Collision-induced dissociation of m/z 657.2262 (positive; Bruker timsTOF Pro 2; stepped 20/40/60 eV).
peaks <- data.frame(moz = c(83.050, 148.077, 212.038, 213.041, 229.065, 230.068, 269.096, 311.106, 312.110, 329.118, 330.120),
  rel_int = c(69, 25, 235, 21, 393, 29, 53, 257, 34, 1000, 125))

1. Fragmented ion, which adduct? [2M+H]+
2. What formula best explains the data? C14H20N2O5S
3. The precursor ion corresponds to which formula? C28H41N4O10S2+
4. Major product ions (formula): 311.106 C14H19N2O4S+; 212.038 C9H10NO3S+; 83.050 C5H7O+
5. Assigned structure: c1cc(S(=O)(=O)N(C)C)ccc1C(=O)NC(C)(C)CC(=O)O
